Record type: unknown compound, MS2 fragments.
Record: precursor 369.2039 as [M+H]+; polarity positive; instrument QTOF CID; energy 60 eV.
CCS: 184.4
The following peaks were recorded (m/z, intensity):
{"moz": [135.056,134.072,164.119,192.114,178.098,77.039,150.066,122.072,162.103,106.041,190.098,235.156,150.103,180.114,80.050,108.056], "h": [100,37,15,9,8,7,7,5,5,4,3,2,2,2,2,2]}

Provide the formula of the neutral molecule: C19H24N6O2. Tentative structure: [nH]1nc(C(=O)N2CCOC(c3ccnc(N4CCCC4)n3)C2)c2c1CCC2.
